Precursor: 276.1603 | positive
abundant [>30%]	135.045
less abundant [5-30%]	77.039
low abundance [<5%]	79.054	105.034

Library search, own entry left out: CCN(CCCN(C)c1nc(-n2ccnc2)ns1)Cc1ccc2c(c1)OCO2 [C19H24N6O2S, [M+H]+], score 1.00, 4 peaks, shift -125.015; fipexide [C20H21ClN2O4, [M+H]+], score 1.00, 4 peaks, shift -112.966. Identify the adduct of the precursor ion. [M+H]+. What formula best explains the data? C16H21NO3. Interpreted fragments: 135.045 C8H7O2+, 105.034 C7H5O+, 77.039 C6H5+. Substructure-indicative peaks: 135.045 = methylenedioxybenzyl or methoxybenzoyl, 77.039 = phenyl. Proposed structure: CC1(C)C(NCc2ccc3c(c2)OCO3)C2CCOC21. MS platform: Bruker timsTOF Pro 2. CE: stepped 20/40/60 eV. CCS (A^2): 166.1.
